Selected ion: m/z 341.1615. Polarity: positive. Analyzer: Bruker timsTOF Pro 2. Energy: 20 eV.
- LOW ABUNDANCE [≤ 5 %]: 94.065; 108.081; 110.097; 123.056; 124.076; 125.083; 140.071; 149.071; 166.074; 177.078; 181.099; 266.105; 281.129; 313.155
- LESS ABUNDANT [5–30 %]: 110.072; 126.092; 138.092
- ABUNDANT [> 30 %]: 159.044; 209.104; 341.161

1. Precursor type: [M+H]+
2. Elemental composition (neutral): C18H20N4O3
3. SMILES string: COC1CN(C(=O)c2oc3ccccc3c2C)CC1c1cn(C)nn1
